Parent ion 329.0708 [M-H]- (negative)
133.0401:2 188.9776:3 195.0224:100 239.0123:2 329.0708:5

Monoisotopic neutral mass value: 330.0787. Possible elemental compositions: C13H16F2N4S2 (-1.1 ppm), C15H14N4O3S (-1.8 ppm), C12H20F2O4S2 (+2.9 ppm); 40 CHNOPSFCl formulas within 5 ppm. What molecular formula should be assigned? C15H14N4O3S. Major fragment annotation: 195.0224 C8H7N2O2S-. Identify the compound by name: 1,3-dimethyl-2,4-dioxo-N-(pyridin-3-ylmethyl)-1,2,3,4-tetrahydrothieno[2,3-d]pyrimidine-6-carboxamide. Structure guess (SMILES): c12sc(C(=O)NCc3cccnc3)cc1c(=O)n(C)c(=O)n2C. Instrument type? Orbitrap ID-X. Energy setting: NCE 20%.
